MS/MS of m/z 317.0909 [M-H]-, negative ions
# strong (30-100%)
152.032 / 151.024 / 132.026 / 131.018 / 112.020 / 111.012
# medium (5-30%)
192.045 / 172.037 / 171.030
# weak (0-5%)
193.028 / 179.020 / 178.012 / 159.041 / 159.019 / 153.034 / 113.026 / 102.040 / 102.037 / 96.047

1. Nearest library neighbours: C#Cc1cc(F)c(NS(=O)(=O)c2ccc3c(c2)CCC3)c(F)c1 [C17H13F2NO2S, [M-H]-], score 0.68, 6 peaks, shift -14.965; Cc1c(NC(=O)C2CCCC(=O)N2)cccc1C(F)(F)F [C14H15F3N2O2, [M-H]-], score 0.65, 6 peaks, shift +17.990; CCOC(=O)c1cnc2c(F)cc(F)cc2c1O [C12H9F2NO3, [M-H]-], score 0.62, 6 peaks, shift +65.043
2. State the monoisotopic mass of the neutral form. 318.0991
3. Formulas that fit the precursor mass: C10H22O9S (-0.9 ppm), C12H25ClFO2PS (-1.2 ppm), C14H14F4N2O2 (-3.0 ppm), C9H20FN2O7P (-3.3 ppm), C19H14N2O3 (-7.1 ppm); 68 CHNOPSFCl formulas within 10 ppm
4. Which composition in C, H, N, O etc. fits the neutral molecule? C14H14F4N2O2
5. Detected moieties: amide; lactam; benzene ring; trifluoromethyl
6. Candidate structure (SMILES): CN1C(=O)CCC1C(=O)Nc1cccc(C(F)C(F)(F)F)c1
7. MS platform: Bruker timsTOF Pro 2
8. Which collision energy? 60 eV
9. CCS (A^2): 170.5
